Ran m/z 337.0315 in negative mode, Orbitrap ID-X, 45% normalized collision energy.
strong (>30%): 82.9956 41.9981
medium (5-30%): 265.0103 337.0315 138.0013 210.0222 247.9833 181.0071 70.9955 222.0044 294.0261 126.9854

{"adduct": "[M-H]-", "formula": "C14H14N2O4S2", "diagnostic_ions": "41.9981 = cyanate", "smiles": "CCOC(=O)c1c(NC(=O)c2cccs2)sc(C(N)=O)c1C"}
